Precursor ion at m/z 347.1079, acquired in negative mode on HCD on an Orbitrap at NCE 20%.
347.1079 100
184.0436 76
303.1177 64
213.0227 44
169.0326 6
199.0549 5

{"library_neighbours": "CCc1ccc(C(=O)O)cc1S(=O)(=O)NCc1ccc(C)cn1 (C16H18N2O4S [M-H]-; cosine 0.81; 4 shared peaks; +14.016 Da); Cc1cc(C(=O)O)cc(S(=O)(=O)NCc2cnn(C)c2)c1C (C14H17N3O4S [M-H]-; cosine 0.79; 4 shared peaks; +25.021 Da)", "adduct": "[M-H]-", "candidate_formulas": "C13H23ClF2O6 (+0.2 ppm), C14H21FN2O5S (-1.0 ppm), C17H20N2O4S (+2.3 ppm), C14H27ClF2OS2 (-2.3 ppm), C20H16F4O (+4.2 ppm); 48 CHNOPSFCl formulas within 5 ppm", "formula": "C17H20N2O4S", "rdbe": "9", "smiles": "S(=O)(=O)(NCc1ncccc1CC)c1cc(C(=O)O)cc(C)c1C"}
